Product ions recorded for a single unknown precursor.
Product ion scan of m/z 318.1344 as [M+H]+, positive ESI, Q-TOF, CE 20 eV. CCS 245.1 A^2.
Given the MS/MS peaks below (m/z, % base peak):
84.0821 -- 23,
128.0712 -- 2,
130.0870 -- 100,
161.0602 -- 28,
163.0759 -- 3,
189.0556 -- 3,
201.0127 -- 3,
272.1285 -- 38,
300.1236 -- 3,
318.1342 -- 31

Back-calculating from [M+H]+, 318.1344 - 1.0073 yields a neutral mass of 317.1271 Da.
At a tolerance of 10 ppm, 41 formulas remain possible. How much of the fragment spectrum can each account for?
C10H19N7O3S +0.4 ppm, 87%
C17H19NO5 +2.5 ppm, 87%
C10H16FN7O4 +7.4 ppm, 87%
Rather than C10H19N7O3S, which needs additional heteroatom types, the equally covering C17H19NO5 is selected (+2.5 ppm, RDBE 9).
Diagnostic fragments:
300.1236 C17H18NO4+, loss of water (H2O)
272.1285 C16H18NO3+, loss of formic acid (or H2O + CO) (CH2O2)
161.0602 C10H9O2+, loss of C7H11NO3
130.0870 C6H12NO2+, loss of C11H8O3
84.0821 C5H10N+, loss of C12H10O5; tetrahydropyridinium (piperidine type)
Assign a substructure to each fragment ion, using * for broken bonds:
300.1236 *C(=O)C1CCCCN1C(=O)Cc1coc2cc(OC)ccc12
272.1285 *C1CCCCN1C(=O)Cc1coc2cc(OC)ccc12
161.0602 *Cc1coc2cc(OC)ccc12
130.0870 *N1CCCCC1C(=O)O
Structure: COc1ccc2c(CC(=O)N3CCCCC3C(=O)O)coc2c1 (C17H19NO5).
